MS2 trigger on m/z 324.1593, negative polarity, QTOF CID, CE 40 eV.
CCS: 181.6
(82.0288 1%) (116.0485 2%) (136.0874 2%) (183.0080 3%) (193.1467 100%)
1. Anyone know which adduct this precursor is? [M+Cl]-
2. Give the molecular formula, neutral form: C15H23N5O
3. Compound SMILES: Cc1oncc1CN1CCCCC1c1n[nH]c(C(C)C)n1
